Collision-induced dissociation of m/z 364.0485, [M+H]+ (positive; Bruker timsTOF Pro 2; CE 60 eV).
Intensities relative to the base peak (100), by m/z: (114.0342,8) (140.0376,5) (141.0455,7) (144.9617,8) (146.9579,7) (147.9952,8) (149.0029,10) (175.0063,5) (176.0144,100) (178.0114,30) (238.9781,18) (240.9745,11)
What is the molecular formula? C14H11Cl2N7O. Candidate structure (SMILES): O=C(NC1(c2nnn[nH]2)CC1)c1ccn(-c2ccc(Cl)cc2Cl)n1.
